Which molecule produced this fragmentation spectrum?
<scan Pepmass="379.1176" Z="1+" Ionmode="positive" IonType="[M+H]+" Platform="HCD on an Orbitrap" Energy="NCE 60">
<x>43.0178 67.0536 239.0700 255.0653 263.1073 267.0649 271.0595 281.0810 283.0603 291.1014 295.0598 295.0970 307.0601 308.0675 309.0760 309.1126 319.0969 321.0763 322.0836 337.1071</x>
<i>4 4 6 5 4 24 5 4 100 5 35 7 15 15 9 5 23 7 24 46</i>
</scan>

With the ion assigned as [M+H]+, the free molecule has mass 379.1176 - 1.0073 = 378.1103.
Candidates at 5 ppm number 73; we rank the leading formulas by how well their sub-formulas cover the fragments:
C22H18O6 0.0 ppm, 99%
C14H19F5O6 +0.4 ppm, 99%
C20H20F2O3S +0.5 ppm, 99%
C12H16F2N6O6 +1.0 ppm, 99%
C14H22N2O8S +1.7 ppm, 99%
Result: C22H18O6 (0.0 ppm, RDBE 14). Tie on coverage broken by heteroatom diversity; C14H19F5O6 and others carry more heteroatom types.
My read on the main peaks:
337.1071 C20H17O5+, loss of ketene (C2H2O)
322.0836 C19H14O5+, loss of C3H5O
319.0969 C20H15O4+, loss of acetic acid (C2H4O2)
309.0760 C18H13O5+, loss of C4H6O
308.0675 C18H12O5+, loss of C4H7O
307.0601 C18H11O5+, loss of C4H8O
295.0598 C17H11O5+, loss of C5H8O
283.0603 C16H11O5+, loss of C6H8O
267.0649 C16H11O4+, loss of C6H8O2
Our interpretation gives Alpinumisoflavone acetate (C22H18O6): c12cc3occ(-c4ccc(OC(C)=O)cc4)c(=O)c3c(O)c1C=CC(C)(C)O2
Molecule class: Isoflavonoids
